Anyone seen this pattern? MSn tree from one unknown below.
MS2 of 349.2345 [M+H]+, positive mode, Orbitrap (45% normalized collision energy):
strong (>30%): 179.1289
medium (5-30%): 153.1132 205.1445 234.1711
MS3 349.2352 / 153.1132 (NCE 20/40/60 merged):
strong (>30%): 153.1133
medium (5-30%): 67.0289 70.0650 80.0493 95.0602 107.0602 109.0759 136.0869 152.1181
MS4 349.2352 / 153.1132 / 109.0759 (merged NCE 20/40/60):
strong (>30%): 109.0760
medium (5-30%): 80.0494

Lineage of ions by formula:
C17H29N6O2+, minus C10H16N2O2 gives C7H13N4+, minus CH4N2 gives C6H9N2+
{"formula": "C17H28N6O2", "smiles": "Cc1cc(N(C)C)nc(N2CCN(CC(=O)N3CCOCC3)CC2)n1"}
